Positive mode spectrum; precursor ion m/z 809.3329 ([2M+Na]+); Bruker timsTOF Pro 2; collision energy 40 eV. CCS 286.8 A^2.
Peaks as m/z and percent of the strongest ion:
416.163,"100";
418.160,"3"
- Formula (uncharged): C19H27N3O4S
